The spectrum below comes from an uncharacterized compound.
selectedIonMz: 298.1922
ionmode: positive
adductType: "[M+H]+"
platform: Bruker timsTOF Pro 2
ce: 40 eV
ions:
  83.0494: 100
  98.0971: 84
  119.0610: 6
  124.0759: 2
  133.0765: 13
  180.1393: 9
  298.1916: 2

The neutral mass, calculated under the [M+H]+ assumption, is 298.1922 - 1.0073 = 297.1849 Da.
At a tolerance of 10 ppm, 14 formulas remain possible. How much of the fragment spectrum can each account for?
C15H24FN3O2 -1.1 ppm, 100%
C18H23N3O +2.7 ppm, 100%
C16H28NO2P -2.8 ppm, 91%
C17H28ClNO -3.4 ppm, 91%
C15H27N3OS -8.6 ppm, 100%
Equal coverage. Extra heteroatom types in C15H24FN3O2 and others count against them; C18H23N3O stands (+2.7 ppm, RDBE 9).
Can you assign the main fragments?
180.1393 C11H18NO+, loss of C7H6N2
133.0765 C8H9N2+, loss of C10H15NO
119.0610 C7H7N2+, loss of C11H17NO
98.0971 C6H12N+, loss of C12H12N2O
83.0494 C5H7O+, loss of C13H17N3
Pieces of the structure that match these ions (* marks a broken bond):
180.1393 *CC1CCCN(C(=O)C2CC2C)C1
133.0765 *Cn1cnc2ccccc21
119.0610 *n1cnc2ccccc21
98.0971 *CC1CCCN(*)C1
All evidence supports C18H23N3O with the connectivity CC1CC1C(=O)N1CCCC(Cn2cnc3ccccc32)C1.
